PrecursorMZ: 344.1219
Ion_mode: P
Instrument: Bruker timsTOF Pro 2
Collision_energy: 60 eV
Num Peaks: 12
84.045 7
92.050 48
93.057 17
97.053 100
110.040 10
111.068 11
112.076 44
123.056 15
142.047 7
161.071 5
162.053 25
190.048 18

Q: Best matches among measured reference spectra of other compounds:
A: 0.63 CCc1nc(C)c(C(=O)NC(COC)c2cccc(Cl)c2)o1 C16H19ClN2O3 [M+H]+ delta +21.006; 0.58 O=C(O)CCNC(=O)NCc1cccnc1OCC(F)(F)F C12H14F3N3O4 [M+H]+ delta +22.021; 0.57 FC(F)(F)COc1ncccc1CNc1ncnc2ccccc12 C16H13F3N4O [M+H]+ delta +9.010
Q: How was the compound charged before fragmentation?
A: [M+H]+
Q: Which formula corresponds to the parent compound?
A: C15H16F3N3O3
Q: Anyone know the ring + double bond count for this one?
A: 8
Q: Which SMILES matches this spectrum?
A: CCc1nc(C)c(C(=O)NCc2cccnc2OCC(F)(F)F)o1
Q: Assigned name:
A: 2-ethyl-4-methyl-N-{[2-(2,2,2-trifluoroethoxy)pyridin-3-yl]methyl}-1,3-oxazole-5-carboxamide
